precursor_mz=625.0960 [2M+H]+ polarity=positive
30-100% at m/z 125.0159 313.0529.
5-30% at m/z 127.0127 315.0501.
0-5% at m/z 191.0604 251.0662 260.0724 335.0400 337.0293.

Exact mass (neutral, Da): 312.0448. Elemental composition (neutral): C12H13ClN4O2S. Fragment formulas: 125.0159 C7H6Cl+. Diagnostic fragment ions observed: 125.0159 = chlorobenzyl. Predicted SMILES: CS(=O)c1nncn1CC(=O)NCc1ccc(Cl)cc1. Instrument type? Bruker timsTOF Pro 2. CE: 20/40/60 eV combined. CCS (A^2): 228.1.
